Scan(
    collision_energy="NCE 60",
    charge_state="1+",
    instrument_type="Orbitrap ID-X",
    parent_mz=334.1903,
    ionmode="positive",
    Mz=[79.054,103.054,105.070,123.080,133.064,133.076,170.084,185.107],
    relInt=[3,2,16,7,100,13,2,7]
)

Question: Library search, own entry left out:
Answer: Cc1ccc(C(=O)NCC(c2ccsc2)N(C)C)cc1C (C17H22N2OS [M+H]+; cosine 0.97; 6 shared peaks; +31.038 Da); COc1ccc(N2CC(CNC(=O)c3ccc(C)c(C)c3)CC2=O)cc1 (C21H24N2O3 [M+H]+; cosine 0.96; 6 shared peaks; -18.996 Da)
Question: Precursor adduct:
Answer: [M+H]+
Question: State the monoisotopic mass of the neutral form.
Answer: 333.1841
Question: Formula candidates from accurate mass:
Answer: C16H23F4N3 (+0.6 ppm), C14H20FN9 (+1.4 ppm), C21H23N3O (-3.3 ppm); 11 CHNOPSFCl formulas within 5 ppm
Question: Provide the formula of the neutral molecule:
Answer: C21H23N3O
Question: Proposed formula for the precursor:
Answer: C21H24N3O+
Question: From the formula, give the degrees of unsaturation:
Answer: 12
Question: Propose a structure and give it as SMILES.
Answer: Cc1ccc(C(=O)N2CCCC(c3nc4ccccc4[nH]3)C2)cc1C
